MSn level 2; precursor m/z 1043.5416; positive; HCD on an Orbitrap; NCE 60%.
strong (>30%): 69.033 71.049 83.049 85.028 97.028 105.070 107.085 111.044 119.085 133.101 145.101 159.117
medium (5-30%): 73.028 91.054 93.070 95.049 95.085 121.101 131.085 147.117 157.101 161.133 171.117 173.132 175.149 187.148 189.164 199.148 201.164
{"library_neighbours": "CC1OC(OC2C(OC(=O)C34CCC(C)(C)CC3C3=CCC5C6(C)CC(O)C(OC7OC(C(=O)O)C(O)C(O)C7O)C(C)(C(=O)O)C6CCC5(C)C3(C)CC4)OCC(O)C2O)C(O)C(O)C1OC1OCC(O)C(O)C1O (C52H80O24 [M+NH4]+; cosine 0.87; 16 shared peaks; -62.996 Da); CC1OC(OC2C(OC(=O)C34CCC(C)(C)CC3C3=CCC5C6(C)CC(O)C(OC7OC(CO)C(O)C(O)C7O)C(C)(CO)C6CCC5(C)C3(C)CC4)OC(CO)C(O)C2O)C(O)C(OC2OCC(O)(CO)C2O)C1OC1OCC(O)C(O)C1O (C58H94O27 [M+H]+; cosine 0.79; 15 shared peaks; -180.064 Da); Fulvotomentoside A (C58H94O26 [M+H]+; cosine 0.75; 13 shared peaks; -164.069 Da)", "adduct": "[M+H-H2O]+", "neutral_mass": "1060.5454", "formula": "C52H84O22", "precursor_ion": "C52H83O21+", "fragments": "111.044 C6H7O2+, 97.028 C5H5O2+, 85.028 C4H5O2+, 83.049 C5H7O+, 71.049 C4H7O+", "smiles": "CC1OC(OC2C(O)COC(OC3C(C)OC(OC4C(OC(=O)C56CCC(C)(C)CC5C5=CCC7C8(C)CC(O)C(O)C(C)(CO)C8C(O)CC7(C)C5(C)CC6)OCC(O)C4O)C(O)C3O)C2O)C(O)C(O)C1O"}
